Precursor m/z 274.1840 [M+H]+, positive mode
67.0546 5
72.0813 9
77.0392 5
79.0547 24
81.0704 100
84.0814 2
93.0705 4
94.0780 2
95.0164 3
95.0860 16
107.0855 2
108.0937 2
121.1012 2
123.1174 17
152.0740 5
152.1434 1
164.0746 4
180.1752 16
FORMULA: C14H27NO2S
FRAGMENTS: 180.1752 C12H22N+, 123.1174 C9H15+, 95.0860 C7H11+, 81.0704 C6H9+, 79.0547 C6H7+
SMILES: CCN(CCS(C)(=O)=O)CC1C(C)=CCCC1C
INSTRUMENT: Bruker timsTOF Pro 2
COLLISION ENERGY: 40 eV
CCS: 164.5
